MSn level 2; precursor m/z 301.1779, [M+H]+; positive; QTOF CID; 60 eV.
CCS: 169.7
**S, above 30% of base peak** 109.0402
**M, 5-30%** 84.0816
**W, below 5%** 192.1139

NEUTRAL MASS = 300.1699
FORMULA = C15H20N6O
SMILES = c1(C2CC2)cn(CC2CCCN2C(=O)c2cc(C)n[nH]2)nn1
